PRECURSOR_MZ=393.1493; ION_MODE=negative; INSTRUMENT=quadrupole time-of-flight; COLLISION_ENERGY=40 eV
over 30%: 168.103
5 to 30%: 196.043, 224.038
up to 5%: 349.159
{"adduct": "[M-H]-", "neutral_mass": "394.1562", "fragments": "224.038 C10H10NO3S-, 196.043 C9H10NO2S-, 168.103 C9H14NO2-", "formula": "C19H26N2O5S", "smiles": "CNS(=O)(=O)c1ccc(CCC(=O)N2C(C(=O)O)CC3CCCCC32)cc1"}
